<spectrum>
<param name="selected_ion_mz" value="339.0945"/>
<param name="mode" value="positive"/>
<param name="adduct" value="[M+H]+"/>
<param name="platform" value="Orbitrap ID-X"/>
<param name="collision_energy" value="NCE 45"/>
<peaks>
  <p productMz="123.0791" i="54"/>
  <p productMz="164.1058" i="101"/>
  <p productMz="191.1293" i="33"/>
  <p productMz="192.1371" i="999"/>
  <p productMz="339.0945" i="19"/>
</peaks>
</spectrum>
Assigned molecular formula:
C14H18N4O2S2
Assign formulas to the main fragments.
191.1293 C10H15N4+; 164.1058 C8H12N4+; 123.0791 C6H9N3+
Present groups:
sulfonamide; pyrrolidine; thiophene; pyrimidine
Structural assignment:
Cc1nc(N2CCCC2)nc(C)c1NS(=O)(=O)c1cccs1
